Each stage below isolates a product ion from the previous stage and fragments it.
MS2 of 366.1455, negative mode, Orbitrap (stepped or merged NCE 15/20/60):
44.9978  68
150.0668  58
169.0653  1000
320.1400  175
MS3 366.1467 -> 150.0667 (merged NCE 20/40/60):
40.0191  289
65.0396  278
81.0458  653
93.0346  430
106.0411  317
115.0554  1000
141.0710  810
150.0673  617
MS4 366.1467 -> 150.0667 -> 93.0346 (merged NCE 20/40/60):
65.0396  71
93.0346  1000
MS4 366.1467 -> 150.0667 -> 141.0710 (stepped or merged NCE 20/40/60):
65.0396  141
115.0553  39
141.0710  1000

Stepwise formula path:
C20H20N3O4- -(C13H12O3)-> C7H8N3O- -(CH3N3)-> C6H5O-
Question: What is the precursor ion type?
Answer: [M+HCOO]-
Question: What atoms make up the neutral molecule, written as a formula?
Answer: C19H19N3O2
Question: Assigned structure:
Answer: Cc1cc(C(=O)NCCOc2ccccc2-c2ccccc2)n[nH]1
